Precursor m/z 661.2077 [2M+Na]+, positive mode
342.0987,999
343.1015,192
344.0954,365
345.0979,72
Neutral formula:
C16H18ClN3O2
Instrument:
Bruker timsTOF Pro 2
Collision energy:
20/40/60 eV combined
CCS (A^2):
246.7
